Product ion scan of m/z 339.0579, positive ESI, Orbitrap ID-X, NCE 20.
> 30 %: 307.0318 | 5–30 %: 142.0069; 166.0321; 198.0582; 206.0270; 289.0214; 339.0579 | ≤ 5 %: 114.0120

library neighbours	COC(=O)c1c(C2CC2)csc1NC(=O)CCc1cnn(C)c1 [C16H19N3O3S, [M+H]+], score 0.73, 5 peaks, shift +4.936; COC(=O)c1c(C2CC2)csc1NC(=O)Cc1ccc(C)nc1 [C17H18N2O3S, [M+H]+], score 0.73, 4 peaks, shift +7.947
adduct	[M+H]+
neutral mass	338.0507
formula	C13H14N4O3S2
fragments	307.0318 C12H11N4O2S2+, 289.0214 C12H9N4OS2+, 206.0270 C10H8NO2S+
smiles	COC(=O)c1c(NC(=O)CSc2ncn[nH]2)sc2c1CCC2
